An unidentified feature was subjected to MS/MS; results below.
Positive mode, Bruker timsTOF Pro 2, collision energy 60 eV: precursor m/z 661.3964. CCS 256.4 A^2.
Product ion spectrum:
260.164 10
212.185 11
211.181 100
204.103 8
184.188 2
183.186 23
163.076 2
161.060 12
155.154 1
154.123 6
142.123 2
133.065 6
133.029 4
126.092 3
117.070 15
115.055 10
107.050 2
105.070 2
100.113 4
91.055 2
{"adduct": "[2M+H]+", "formula": "C19H26N2O3", "groups": "amide, lactam, benzene ring, piperazine", "smiles": "CC(C)CN1CCN(C(=O)c2ccccc2OC2CC2)C(C)C1=O", "name": "4-(2-cyclopropoxybenzoyl)-3-methyl-1-(2-methylpropyl)piperazin-2-one"}
